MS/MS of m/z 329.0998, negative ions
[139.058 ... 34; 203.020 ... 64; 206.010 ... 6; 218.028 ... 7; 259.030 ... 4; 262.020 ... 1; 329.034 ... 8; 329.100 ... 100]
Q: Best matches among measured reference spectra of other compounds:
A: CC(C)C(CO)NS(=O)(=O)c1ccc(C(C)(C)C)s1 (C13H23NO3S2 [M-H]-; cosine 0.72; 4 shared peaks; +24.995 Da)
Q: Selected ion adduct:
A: [M-H]-
Q: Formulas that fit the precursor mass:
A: C14H22N2O3S2 (-0.3 ppm), C10H18F3N4O3P (+0.7 ppm), C14H25ClF2S2 (+5.0 ppm), C11H15FN6O5 (-5.2 ppm), C12H21F2O6P (+8.2 ppm); 73 CHNOPSFCl formulas within 10 ppm
Q: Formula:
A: C14H22N2O3S2
Q: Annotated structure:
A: CNC(=O)C1CCN(S(=O)(=O)c2ccc(C(C)(C)C)s2)C1
Q: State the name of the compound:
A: 1-[(5-tert-butylthiophen-2-yl)sulfonyl]-N-methylpyrrolidine-3-carboxamide
Q: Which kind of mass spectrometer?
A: Bruker timsTOF Pro 2
Q: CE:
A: 20 eV
Q: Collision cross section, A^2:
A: 174.8
